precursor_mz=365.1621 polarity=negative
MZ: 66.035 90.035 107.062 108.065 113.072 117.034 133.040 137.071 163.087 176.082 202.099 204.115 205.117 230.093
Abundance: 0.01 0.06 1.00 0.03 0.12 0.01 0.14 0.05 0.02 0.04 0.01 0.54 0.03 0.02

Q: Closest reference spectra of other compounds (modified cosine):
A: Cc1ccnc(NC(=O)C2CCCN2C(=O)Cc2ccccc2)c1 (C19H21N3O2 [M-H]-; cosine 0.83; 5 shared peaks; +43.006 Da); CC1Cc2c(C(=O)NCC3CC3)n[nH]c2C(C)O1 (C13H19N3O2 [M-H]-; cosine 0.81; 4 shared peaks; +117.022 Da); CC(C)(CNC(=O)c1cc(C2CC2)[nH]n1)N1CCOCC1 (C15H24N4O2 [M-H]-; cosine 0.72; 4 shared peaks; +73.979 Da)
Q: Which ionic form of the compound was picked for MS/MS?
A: [M-H]-
Q: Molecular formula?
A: C20H22N4O3
Q: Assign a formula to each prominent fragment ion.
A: 204.115 C11H14N3O-, 133.040 C7H5N2O-, 113.072 C5H9N2O-, 107.062 C6H7N2-, 90.035 C6H4N-
Q: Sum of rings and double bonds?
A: 12
Q: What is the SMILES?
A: NC(=O)Nc1cccc(NC(=O)C2CCCN2C(=O)Cc2ccccc2)c1
Q: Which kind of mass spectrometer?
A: Bruker timsTOF Pro 2
Q: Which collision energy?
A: 60 eV
Q: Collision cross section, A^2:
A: 192.9
